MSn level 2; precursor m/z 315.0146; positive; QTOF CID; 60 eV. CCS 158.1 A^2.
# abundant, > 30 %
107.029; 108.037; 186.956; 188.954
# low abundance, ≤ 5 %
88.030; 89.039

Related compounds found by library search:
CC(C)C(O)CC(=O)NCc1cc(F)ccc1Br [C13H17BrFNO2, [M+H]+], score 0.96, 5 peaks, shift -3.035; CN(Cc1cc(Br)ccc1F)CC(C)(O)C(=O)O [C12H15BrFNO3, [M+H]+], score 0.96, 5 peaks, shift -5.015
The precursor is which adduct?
[M+H-NH3]+
Mass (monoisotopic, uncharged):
331.0332
Formula:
C12H15BrFN3O2
Assign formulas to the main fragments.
186.956 C7H5BrF+; 108.037 C7H5F+; 107.029 C7H4F+
What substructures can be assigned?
amide; imide; tertiary amine; urea; benzene ring; aryl fluoride; aryl bromide
Enter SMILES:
CN(CCC(=O)NC(N)=O)Cc1cc(Br)ccc1F
